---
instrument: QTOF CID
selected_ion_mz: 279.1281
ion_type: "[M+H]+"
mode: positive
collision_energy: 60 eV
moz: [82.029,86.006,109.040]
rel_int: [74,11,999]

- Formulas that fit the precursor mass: C10H19FN4O2S (-1.6 ppm), C13H18N4OS (+2.5 ppm), C12H20ClFN2O2 (+3.9 ppm), C15H19ClN2O (+8.0 ppm); 21 CHNOPSFCl formulas within 10 ppm
- Formula: C13H18N4OS
- Fragment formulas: 109.040 C5H5N2O+
- Structural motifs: amide, pyrazole, thiazole
- SMILES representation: Cc1nn(C(C)C)cc1C(=O)N(C)Cc1nccs1
